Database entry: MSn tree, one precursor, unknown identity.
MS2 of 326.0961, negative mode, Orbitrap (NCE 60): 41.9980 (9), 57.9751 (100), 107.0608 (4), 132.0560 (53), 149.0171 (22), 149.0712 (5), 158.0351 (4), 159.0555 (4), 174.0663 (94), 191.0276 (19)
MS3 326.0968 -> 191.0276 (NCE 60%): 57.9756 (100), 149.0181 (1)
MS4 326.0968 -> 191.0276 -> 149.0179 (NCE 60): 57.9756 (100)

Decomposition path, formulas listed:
C17H16N3O2S- -(C8H9NO)-> C9H7N2OS- -(C2H2O)-> C7H5N2S-
adduct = [M-H]-
formula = C17H17N3O2S
smiles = CC(=O)Nc1cccc(NC(=S)NC(=O)Cc2ccccc2)c1
